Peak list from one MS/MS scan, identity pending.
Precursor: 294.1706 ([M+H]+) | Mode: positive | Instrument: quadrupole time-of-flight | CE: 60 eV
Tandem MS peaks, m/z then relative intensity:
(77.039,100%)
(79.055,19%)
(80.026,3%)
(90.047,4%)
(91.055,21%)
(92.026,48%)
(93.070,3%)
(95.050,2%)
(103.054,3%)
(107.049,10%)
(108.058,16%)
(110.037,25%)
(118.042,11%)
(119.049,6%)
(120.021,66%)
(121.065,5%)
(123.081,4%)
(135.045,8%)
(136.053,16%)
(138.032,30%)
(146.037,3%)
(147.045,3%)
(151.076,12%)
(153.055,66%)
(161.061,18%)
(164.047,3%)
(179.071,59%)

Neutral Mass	293.1627
Precursor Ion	C16H24NO4+
Formula	C16H23NO4
Rdbe	6
Groups	alcohol, methoxy, secondary amine, benzene ring
Smiles	COc1cc(CNCC2(O)CCCC2)cc2c1OCCO2
